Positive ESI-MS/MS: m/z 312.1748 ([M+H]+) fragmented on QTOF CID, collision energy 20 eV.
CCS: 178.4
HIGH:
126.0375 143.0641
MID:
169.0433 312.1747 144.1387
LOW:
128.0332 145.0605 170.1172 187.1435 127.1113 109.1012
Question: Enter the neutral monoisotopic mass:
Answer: 311.1667
Question: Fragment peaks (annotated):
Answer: 169.0433 C7H9N2OS+, 144.1387 C8H18NO+, 143.0641 C6H11N2S+, 126.0375 C6H8NS+
Question: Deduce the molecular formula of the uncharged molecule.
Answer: C15H25N3O2S
Question: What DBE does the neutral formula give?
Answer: 5
Question: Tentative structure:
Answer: Cc1nc(C(C)NC(=O)NCC2CCOC2C(C)C)cs1
Question: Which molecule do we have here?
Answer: 1-[1-(2-methyl-1,3-thiazol-4-yl)ethyl]-3-{[2-(propan-2-yl)oxolan-3-yl]methyl}urea
